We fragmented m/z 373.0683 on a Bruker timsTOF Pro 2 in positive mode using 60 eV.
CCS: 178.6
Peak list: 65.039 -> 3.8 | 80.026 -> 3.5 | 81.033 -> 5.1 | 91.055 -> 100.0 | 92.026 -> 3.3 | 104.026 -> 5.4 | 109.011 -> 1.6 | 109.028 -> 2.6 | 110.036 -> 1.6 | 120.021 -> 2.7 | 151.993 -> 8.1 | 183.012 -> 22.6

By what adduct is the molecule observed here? [M+H]+. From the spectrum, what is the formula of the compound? C18H16N2O3S2. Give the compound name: N-(3-benzyl-2,3-dihydro-1,3-thiazol-2-ylidene)-2-methanesulfonylbenzamide. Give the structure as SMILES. CS(=O)(=O)c1ccccc1C(=O)N=c1sccn1Cc1ccccc1.
